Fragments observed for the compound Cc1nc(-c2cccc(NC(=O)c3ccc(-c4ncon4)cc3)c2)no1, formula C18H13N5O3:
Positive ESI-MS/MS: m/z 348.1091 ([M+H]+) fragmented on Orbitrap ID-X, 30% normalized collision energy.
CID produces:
mz	Relative	ion
43.0178	0.03
119.0602	0.05	C7H7N2+
134.0712	0.18	C7H8N3+
145.0395	1.00	C8H5N2O+
160.0502	0.03	C8H6N3O+
173.0346	0.34	C9H5N2O2+
278.1036	0.19
306.0985	0.21	C16H12N5O2+
